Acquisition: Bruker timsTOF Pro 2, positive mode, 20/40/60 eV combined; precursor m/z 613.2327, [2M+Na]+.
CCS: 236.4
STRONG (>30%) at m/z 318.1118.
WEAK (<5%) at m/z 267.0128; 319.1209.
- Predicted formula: C15H18FNO4
- Report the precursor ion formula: C30H36F2N2NaO8+
